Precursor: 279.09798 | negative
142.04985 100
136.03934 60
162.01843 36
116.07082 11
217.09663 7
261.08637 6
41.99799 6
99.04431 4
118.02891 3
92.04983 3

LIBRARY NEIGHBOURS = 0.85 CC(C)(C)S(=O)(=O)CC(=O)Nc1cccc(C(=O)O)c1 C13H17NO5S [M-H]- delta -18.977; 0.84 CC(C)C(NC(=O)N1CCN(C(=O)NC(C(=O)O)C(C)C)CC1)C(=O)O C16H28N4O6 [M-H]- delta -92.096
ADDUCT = [M-H]-
FORMULA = C13H16N2O5
FRAGMENTS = 261.08637 C13H13N2O4-; 217.09663 C12H13N2O2-; 162.01843 C8H4NO3-; 142.04985 C6H8NO3-; 136.03934 C7H6NO2-; 116.07082 C5H10NO2-; 99.04431 C5H7O2-; 41.99799 CNO-
SMILES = CC(C)C(NC(=O)Nc1ccccc1C(=O)O)C(=O)O
INSTRUMENT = Orbitrap ID-X
COLLISION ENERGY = NCE 20%
